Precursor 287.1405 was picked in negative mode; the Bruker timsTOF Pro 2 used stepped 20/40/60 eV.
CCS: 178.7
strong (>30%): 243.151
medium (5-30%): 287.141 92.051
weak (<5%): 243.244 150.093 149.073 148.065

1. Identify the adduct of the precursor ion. [M-H]-
2. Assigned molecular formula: C16H20N2O3
3. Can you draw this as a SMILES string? Cc1nc(C(=O)N(C)CC2CC=CCC2)ccc1C(=O)O
